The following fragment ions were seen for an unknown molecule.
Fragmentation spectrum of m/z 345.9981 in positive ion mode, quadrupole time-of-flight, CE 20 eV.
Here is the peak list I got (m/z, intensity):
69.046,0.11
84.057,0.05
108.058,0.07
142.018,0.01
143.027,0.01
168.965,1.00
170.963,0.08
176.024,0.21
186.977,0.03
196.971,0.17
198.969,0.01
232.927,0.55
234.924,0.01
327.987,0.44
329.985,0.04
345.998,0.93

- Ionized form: [M+H]+
- Which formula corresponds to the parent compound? C10H12BrN5O2S
- Output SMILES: c1(Br)cccc(S(=O)(=O)NCc2nnn(C)n2)c1C
- Exam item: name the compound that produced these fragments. 3-bromo-2-methyl-N-[(2-methyl-2H-1,2,3,4-tetrazol-5-yl)methyl]benzene-1-sulfonamide
